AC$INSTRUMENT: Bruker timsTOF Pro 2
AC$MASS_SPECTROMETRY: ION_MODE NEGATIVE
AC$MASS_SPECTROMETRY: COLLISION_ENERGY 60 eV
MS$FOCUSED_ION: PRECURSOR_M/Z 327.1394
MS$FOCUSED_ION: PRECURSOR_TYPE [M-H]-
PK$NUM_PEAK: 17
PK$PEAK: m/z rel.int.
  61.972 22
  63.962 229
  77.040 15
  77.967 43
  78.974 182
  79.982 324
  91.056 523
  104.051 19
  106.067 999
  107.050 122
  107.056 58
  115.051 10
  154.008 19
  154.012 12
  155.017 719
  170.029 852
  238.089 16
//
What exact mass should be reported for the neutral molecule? 328.1457
Formula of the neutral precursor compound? C15H24N2O4S
Predicted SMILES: Cc1ccc(S(=O)(=O)NC(CC(C)C)C(=O)NCCO)cc1
